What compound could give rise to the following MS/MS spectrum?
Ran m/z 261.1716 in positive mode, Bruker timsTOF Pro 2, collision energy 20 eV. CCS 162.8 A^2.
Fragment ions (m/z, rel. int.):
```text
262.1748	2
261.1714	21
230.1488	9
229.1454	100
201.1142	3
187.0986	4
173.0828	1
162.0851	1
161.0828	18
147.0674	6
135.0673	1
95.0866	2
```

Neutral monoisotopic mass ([M+H]+): 261.1716 - 1.0073 = 260.1643 Da
Mass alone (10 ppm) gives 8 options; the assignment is C14H20N4O, error +2.4 ppm, RDBE 7.
Subformula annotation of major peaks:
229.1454 C13H17N4+, loss of methanol (CH4O)
187.0986 C10H11N4+, loss of C4H10O
161.0828 C8H9N4+, loss of C6H12O
147.0674 C7H7N4+, loss of C7H14O
Cleaved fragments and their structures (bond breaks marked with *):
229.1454 *CC1CCCN(c2nc(C)cc(C#N)n2)CC1
Output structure COCC1CCCN(c2nc(C)cc(C#N)n2)CC1, formula C14H20N4O.
